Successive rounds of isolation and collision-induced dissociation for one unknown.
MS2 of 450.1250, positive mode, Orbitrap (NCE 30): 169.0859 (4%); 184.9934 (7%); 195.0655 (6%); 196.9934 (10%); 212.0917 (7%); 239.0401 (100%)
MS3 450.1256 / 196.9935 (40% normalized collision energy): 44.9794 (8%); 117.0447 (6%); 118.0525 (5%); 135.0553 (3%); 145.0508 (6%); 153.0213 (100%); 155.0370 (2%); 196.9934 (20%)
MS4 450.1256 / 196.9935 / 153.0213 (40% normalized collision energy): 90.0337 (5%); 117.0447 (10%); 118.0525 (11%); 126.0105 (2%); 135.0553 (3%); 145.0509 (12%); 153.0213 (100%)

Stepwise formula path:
C21H25ClN3O4S+, minus C13H19NO4 gives C8H6ClN2S+, minus CS gives C7H6ClN2+
Question: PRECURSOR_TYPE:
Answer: [M+H]+
Question: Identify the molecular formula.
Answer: C21H24ClN3O4S
Question: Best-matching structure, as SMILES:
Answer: COc1cc(C(=O)NC(=S)Nc2cccc(Cl)c2N2CCCC2)cc(OC)c1OC
Question: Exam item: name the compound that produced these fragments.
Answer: N-{[3-chloro-2-(pyrrolidin-1-yl)phenyl]carbamothioyl}-3,4,5-trimethoxybenzamide
